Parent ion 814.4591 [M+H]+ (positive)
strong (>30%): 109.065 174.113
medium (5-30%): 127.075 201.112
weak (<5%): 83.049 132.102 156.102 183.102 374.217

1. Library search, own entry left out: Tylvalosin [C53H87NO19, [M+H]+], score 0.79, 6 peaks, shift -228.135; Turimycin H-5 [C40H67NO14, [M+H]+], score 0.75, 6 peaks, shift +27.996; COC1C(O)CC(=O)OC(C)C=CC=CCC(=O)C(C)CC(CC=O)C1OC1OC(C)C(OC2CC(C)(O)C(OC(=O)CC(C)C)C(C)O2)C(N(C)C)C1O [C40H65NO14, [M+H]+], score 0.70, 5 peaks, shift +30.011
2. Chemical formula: C41H67NO15
3. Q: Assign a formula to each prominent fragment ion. 201.112 C10H17O4+; 174.113 C8H16NO3+; 156.102 C8H14NO2+; 127.075 C7H11O2+; 109.065 C7H9O+; 83.049 C5H7O+
4. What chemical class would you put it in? Organooxygen compounds / Carbohydrates and carbohydrate conjugates
5. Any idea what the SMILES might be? CCC(=O)OC1CC(=O)OC(C)CC=CC=CC(O)C(C)CC(CC=O)C(OC2OC(C)C(OC3CC(C)(O)C(OC(=O)CC)C(C)O3)C(N(C)C)C2O)C1OC
6. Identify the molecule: Midecamycin
7. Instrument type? Orbitrap ID-X
8. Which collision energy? NCE 20%
